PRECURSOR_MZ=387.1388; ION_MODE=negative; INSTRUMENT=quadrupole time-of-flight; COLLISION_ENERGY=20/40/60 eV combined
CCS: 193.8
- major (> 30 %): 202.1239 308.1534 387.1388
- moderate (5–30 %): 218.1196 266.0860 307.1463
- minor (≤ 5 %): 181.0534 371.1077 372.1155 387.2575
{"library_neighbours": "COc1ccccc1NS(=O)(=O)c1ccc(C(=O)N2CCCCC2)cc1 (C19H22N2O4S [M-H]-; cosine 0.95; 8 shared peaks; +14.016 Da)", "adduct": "[M-H]-", "candidate_formulas": "C20H24N2O4S (+1.0 ppm), C16H17F5N6 (+6.7 ppm), C20H21FN2O5 (+6.8 ppm); 124 CHNOPSFCl formulas within 10 ppm", "formula": "C20H24N2O4S", "fragments": "372.1155 C19H20N2O4S-; 266.0860 C13H16NO3S-; 202.1239 C13H16NO-", "smiles": "COc1ccccc1NS(=O)(=O)c1ccc(C(=O)N2CCCCCC2)cc1", "name": "4-(azepane-1-carbonyl)-N-(2-methoxyphenyl)benzene-1-sulfonamide"}
